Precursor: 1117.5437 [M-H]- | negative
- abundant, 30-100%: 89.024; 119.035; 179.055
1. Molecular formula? C54H86O24
2. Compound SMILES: CC1(C)C(OC2OC(C(=O)O)C(OC3OC(CO)C(O)C(O)C3O)C(O)C2OC2OC(CO)C(O)C(O)C2O)CCC2(C)C1CCC1(C)C2CC=C2C3CC(C)(C)CCC3(C(=O)OC3OC(CO)C(O)C(O)C3O)CCC21C
3. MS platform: Orbitrap ID-X
4. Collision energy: NCE 20%
